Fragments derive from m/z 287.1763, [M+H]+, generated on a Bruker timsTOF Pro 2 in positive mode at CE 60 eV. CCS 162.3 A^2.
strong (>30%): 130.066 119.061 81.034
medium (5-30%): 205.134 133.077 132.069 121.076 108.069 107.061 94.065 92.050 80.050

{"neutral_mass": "286.1681", "precursor_ion": "C17H23N2O2+", "formula": "C17H22N2O2", "rdbe": "8", "smiles": "OCC1CCN(c2ccccc2NCc2ccco2)CC1"}
